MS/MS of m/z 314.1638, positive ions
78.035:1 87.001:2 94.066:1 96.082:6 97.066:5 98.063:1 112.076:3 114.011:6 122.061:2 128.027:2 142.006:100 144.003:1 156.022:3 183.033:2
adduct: [M+H]+
neutral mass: 313.1557
candidate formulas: C15H24ClN3O2 (+2.6 ppm), C10H24FN5O3S (-6.0 ppm), C10H22ClF2N7 (-9.0 ppm); 27 CHNOPSFCl formulas within 10 ppm
formula: C15H24ClN3O2
fragments: 142.006 C6H5ClNO+, 114.011 C5H5ClN+, 96.082 C6H10N+
rdbe: 5
smiles: c1(Cl)cc(C(=O)N2CCC(CO)(NC(C)C)CC2)n(C)c1
name: [1-(4-chloro-1-methyl-1H-pyrrole-2-carbonyl)-4-[(propan-2-yl)amino]piperidin-4-yl]methanol
instrument: Bruker timsTOF Pro 2
collision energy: 40 eV
ccs: 172.8
